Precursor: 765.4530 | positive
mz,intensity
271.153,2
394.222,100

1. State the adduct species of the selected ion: [2M+Na]+
2. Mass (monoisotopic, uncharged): 371.2321
3. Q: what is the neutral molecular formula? C20H29N5O2
4. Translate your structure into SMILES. CC(=O)N(Cc1cncnc1)C1CCCN(C(=O)NC2C=CCCC2)CC1
5. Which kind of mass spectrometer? Bruker timsTOF Pro 2
6. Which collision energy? stepped 20/40/60 eV
7. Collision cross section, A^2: 275.8
